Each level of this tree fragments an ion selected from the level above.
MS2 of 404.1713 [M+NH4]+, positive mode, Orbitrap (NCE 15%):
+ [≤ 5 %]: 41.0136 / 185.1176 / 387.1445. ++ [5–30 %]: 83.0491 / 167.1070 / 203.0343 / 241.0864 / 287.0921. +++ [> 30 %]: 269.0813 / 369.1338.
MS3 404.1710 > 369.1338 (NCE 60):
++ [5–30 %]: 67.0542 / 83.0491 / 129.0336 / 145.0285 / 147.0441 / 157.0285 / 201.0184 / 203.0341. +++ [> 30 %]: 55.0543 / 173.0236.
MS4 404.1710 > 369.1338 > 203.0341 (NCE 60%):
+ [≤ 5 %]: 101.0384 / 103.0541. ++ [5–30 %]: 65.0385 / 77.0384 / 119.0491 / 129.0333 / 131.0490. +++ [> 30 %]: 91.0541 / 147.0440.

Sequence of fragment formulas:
C21H26NO7+ -(H5NO)-> C21H21O6+ -(C10H14O2)-> C11H7O4+
FORMULA	C21H22O7
SMILES	CC=C(C)C(=O)OC(C)(C)C(O)COc1c2occc2cc2ccc(=O)oc12
